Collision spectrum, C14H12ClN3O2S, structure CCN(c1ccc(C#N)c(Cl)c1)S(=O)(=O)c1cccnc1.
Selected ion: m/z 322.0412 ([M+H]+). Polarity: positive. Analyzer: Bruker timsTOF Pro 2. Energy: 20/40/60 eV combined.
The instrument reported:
+ below 5%:
95.0370; 130.0529
++ 5-30%:
96.0449; 180.0455; 258.0796
+++ above 30% of base peak:
79.0421; 144.0118; 165.0217; 322.0414
CCS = 177.8
